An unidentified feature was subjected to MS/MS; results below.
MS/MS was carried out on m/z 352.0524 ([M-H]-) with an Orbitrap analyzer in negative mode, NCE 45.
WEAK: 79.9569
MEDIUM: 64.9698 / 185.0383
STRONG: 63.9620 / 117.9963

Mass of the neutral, [M-H]- basis: 352.0524 + 1.0073 = 353.0597 Da
Mass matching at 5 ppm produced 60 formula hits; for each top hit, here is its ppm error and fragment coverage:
C14H16N3O4PS -0.7 ppm, 100%
C13H12FN5O4S +0.8 ppm, 100%
C15H16ClN3O3S -1.2 ppm, 100%
Coverage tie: C15H16ClN3O3S and C14H16N3O4PS. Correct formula C15H16ClN3O3S, mass error -1.2 ppm, RDBE 9.
Main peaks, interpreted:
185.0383 C7H9N2O2S-, loss of C8H6ClNO
64.9698 HO2S-, loss of C15H14ClN3O
63.9620 O2S-, loss of C15H15ClN3O
Structural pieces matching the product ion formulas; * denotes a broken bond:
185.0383 *c1c2c(nn1C)CCS(=O)(=O)C2
Compound: Cc1ccc(Cl)cc1NC(=O)c1c2c(nn1C)CCS(=O)(=O)C2; Formula: C15H16ClN3O3S
